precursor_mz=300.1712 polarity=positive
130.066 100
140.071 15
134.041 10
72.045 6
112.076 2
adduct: [M+H]+
formula: C17H21N3O2
fragments: 140.071 C7H10NO2+; 130.066 C9H8N+; 72.045 C3H6NO+
smiles: CN(C)C(=O)C1CC1C(=O)N(C)Cc1cccc2[nH]ccc12
instrument: Bruker timsTOF Pro 2
collision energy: 40 eV
ccs: 171.4
